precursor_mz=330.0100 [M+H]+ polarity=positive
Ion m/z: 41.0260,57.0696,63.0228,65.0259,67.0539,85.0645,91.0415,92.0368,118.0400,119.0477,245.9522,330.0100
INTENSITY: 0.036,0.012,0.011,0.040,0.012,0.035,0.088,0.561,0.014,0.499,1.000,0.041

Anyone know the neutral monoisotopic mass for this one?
329.0025
What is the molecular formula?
C11H12IN3O
What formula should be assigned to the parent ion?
C11H13IN3O+
Degree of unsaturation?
7
Predicted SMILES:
Ic1nn(C2CCCCO2)c2cccnc12
Instrument:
Orbitrap ID-X, MSn scans merged into one pseudo-MS2
Energy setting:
merged NCE 15/20/40/60
